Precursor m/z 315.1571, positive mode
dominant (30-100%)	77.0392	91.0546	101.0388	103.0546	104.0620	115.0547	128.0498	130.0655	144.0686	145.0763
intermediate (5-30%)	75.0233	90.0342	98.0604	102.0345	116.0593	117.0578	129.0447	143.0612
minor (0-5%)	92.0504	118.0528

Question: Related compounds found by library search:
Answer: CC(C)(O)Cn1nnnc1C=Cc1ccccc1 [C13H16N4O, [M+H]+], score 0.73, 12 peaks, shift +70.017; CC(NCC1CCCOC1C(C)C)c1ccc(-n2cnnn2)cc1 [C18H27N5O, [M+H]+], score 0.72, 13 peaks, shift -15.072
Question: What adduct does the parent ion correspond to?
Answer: [M+H]+
Question: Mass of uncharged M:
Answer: 314.1491
Question: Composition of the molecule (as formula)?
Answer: C15H18N6O2
Question: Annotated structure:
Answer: CC(NC(=O)C1CCCC(=O)N1)c1ccc(-c2nn[nH]n2)cc1
Question: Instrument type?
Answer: Bruker timsTOF Pro 2
Question: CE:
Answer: 60 eV
Question: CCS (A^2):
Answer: 170.6
